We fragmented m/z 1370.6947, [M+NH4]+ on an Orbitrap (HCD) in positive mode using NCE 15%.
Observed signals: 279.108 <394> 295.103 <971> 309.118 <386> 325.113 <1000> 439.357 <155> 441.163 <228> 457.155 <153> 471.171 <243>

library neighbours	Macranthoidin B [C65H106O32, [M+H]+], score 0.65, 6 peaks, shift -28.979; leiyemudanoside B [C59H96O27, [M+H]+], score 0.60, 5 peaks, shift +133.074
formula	C64H104O30
fragments	471.171 C18H31O14+; 325.113 C12H21O10+; 309.118 C12H21O9+; 295.103 C11H19O9+; 279.108 C11H19O8+
class	Terpene glycosides
groups	ester, alcohol, glycoside
smiles	CC1OC(OC2CCC3(C)C(CCC4(C)C3CC=C3C5CC(C)(C)CCC5(C(=O)OC5OC(CO)C(OC6OCC(OC7OCC(O)C(O)C7O)C(O)C6O)C(O)C5O)CCC34C)C2(C)C)C(O)C(O)C1OC1OC(CO)C(O)C(OC2OC(CO)C(O)C(O)C2O)C1O
